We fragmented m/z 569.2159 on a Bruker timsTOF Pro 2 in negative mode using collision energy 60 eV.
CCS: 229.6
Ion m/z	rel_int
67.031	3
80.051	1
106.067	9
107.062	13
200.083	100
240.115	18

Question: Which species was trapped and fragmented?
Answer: [2M-H]-
Question: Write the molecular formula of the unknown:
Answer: C15H15N3O3
Question: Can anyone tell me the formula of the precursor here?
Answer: C30H29N6O6-
Question: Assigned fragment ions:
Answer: 240.115 C14H14N3O-; 200.083 C11H10N3O-; 107.062 C6H7N2-; 106.067 C7H8N-
Question: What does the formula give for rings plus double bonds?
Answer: 10
Question: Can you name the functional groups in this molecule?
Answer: carboxylic acid; amide; benzene ring; pyrazole
Question: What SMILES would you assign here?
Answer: O=C(O)Cc1cccc(NC(=O)c2cnn(C3CC3)c2)c1
